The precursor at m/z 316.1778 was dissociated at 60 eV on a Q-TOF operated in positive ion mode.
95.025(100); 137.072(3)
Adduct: [M+H]+. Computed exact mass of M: 315.1695. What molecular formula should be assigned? C16H21N5O2. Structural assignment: CC(C)n1cc(C(=O)N2CCC(Oc3cnccn3)CC2)cn1.
